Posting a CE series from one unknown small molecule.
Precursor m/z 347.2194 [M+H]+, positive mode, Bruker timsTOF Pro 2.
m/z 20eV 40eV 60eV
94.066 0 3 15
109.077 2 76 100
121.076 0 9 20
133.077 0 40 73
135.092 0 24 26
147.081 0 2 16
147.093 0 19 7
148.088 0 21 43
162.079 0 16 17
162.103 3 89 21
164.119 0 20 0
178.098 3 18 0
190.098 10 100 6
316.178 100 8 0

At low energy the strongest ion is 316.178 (C16H22N5O2+), but at high energy 109.077 (C6H9N2+) outgrows it.
Question: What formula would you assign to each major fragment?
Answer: 316.178 C16H22N5O2+; 190.098 C10H12N3O+; 178.098 C9H12N3O+; 164.119 C9H14N3+; 162.103 C9H12N3+; 148.088 C8H10N3+; 147.093 C9H11N2+; 135.092 C8H11N2+
Question: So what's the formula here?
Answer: C17H26N6O2
Question: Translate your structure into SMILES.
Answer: Cc1c(C2C(NCc3noc(C(C)(C)C)n3)CC(=O)N2C)cnn1C
